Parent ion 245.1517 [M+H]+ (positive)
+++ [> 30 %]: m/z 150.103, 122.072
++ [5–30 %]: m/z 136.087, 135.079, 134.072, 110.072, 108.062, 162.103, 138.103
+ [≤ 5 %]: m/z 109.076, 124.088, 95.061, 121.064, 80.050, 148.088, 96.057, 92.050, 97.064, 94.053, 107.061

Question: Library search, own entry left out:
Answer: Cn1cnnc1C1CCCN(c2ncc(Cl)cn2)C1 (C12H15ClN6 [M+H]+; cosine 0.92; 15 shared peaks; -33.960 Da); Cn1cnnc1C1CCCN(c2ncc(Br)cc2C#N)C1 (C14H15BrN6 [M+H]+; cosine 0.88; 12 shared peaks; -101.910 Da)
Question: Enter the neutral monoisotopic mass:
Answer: 244.1436
Question: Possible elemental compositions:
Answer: C9H17FN6O (-1.5 ppm), C14H19F3 (+2.2 ppm), C12H16N6 (+3.2 ppm), C11H21ClN4 (-4.3 ppm), C6H18F2N6O2 (-6.2 ppm); 8 CHNOPSFCl formulas within 10 ppm
Question: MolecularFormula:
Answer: C12H16N6
Question: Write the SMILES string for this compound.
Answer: Cn1cnnc1C1CCCN(c2ncccn2)C1
Question: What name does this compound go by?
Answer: 2-[3-(4-methyl-4H-1,2,4-triazol-3-yl)piperidin-1-yl]pyrimidine
Question: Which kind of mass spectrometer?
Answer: Bruker timsTOF Pro 2
Question: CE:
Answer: 40 eV
Question: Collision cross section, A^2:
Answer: 151.3
